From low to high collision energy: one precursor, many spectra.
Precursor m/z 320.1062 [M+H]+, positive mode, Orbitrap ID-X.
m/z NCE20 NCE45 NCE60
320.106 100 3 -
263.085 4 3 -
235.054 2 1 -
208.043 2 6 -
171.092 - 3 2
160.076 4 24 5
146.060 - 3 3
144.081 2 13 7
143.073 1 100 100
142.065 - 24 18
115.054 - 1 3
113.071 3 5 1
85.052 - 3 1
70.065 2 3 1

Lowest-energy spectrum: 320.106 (C15H18N3O3S+) on top. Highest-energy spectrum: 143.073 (C10H9N+) on top.
Formula: C15H17N3O3S
Smiles: Cc1ccc(S(=O)(=O)N(C)C2CCNC2=O)c2cccnc12
Name: N,8-dimethyl-N-(2-oxopyrrolidin-3-yl)quinoline-5-sulfonamide
